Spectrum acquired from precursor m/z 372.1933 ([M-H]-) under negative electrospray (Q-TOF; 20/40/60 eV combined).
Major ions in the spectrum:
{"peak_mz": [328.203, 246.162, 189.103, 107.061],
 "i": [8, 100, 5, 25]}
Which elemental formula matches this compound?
C20H27N3O4
What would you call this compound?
1-({3-[2-(azepan-1-yl)acetamido]phenyl}carbamoyl)cyclobutane-1-carboxylic acid
2D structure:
O=C(CN1CCCCCC1)Nc1cccc(NC(=O)C2(C(=O)O)CCC2)c1
